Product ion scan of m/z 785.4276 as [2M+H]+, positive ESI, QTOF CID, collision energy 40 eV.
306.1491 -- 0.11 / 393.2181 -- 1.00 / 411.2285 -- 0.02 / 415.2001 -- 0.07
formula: C24H28N2O3
fragments: 393.2181 C24H29N2O3+, 306.1491 C20H20NO2+
smiles: Cc1c(NC(=O)CC2CCCc3ccccc32)cccc1C(=O)N1CCOCC1
